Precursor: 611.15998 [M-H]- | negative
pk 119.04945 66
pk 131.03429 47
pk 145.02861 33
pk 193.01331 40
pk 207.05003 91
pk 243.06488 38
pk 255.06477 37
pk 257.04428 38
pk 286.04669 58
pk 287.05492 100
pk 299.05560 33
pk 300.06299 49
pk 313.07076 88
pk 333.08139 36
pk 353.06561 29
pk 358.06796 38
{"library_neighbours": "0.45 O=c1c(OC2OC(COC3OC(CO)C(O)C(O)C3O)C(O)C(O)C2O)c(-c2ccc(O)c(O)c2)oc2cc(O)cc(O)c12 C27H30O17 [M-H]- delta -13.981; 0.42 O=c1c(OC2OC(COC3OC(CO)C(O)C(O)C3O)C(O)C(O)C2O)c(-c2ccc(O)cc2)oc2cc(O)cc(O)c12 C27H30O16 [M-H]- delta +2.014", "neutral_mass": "612.1690", "formula": "C27H32O16", "class": "Organic oxygen compounds > Organooxygen compounds > Carbohydrates and carbohydrate conjugates", "np_class": "Shikimates and Phenylpropanoids > Flavonoids > Chalcones", "smiles": "O=C1C(=C(O)C=Cc2ccc(O)cc2)C(O)=C(C2OC(CO)C(O)C(O)C2O)C(=O)C1(O)C1OC(CO)C(O)C(O)C1O", "name": "Hydroxysafflor Yellow A", "main_family": "Asteraceae", "instrument": "Orbitrap ID-X", "collision_energy": "45% (normalized)"}
